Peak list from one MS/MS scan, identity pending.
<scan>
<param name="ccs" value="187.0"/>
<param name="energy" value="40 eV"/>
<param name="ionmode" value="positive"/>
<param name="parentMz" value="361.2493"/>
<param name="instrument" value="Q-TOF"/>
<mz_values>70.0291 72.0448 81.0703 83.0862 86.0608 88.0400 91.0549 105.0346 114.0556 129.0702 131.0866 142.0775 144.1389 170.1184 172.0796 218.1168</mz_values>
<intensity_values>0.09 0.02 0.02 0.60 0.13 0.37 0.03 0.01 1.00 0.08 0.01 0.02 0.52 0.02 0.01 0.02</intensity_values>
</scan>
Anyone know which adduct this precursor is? [M+H]+. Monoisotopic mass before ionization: 360.2413. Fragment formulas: 144.1389 C8H18NO+; 114.0556 C5H8NO2+; 88.0400 C3H6NO2+; 86.0608 C4H8NO+; 83.0862 C6H11+. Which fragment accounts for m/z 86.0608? C4H8NO+. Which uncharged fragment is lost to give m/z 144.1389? C13H15NO2. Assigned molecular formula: C21H32N2O3. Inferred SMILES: CC(C)CC1COCCN1C(=O)NCC1(c2ccccc2)CCOCC1.
